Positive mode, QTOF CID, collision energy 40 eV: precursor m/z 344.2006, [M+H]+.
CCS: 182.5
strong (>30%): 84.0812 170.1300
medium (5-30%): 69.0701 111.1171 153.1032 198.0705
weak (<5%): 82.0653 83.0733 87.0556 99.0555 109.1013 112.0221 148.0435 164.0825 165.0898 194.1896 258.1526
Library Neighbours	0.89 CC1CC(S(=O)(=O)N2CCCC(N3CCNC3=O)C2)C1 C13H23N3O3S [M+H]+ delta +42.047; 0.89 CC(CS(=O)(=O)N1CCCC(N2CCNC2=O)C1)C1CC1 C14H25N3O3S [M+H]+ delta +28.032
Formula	C16H29N3O3S
Diagnostic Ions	84.0812 = tetrahydropyridinium (piperidine type)
Smiles	CC1CCCC(CS(=O)(=O)N2CCCC(N3CCNC3=O)C2)C1
